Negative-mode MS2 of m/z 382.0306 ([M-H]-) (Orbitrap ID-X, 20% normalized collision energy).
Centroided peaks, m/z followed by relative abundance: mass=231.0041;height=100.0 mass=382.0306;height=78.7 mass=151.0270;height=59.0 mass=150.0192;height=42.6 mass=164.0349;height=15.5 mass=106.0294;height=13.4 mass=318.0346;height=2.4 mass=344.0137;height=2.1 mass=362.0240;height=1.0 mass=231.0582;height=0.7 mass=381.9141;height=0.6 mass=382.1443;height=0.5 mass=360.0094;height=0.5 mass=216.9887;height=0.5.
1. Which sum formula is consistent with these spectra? C15H8F7NO3
2. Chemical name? Nelonemdaz
3. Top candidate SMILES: O=C(O)c1cc(NCc2c(F)c(F)c(C(F)(F)F)c(F)c2F)ccc1O
